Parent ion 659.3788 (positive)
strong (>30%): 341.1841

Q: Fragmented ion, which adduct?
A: [2M+Na]+
Q: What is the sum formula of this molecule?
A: C18H26N2O3
Q: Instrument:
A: Bruker timsTOF Pro 2
Q: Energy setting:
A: 20 eV
Q: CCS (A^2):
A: 265.2
